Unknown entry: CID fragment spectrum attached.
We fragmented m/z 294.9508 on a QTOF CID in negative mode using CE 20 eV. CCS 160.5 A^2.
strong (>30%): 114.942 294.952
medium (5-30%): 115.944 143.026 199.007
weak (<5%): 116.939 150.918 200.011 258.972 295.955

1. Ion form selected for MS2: [M-H]-
2. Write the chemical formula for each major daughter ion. 150.918 C4HCl2S-; 143.026 C8H3N2O-; 114.942 C4ClS-
3. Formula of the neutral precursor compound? C12H6Cl2N2OS
4. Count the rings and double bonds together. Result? 10
5. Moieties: amide; nitrile; benzene ring; thiophene; aryl chloride
6. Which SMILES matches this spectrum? N#Cc1cccc(NC(=O)c2cc(Cl)sc2Cl)c1
7. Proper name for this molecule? 2,5-dichloro-N-(3-cyanophenyl)thiophene-3-carboxamide
